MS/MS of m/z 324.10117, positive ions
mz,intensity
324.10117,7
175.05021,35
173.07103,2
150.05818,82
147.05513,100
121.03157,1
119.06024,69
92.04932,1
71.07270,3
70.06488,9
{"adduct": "[M+H]+", "candidate_formulas": "C14H17N3O4S (-0.3 ppm), C14H23ClFNS2 (-1.7 ppm), C10H21F3NO3PS (+2.2 ppm), C15H18FN3S2 (+3.9 ppm); 32 CHNOPSFCl formulas within 5 ppm", "formula": "C14H17N3O4S", "precursor_ion": "C14H18N3O4S+", "fragments": "175.05021 C9H7N2O2+; 150.05818 C5H12NO2S+; 147.05513 C8H7N2O+; 119.06024 C7H7N2+; 70.06488 C4H8N+", "diagnostic_ions": "70.06488 = pyrrolinium (proline/pyrrolidine immonium)", "rdbe": "8", "smiles": "CS(=O)(=O)C1CCN(C(=O)Cn2c(=O)[nH]c3ccccc32)C1", "instrument": "Orbitrap ID-X", "collision_energy": "stepped or merged NCE 20/30/60"}
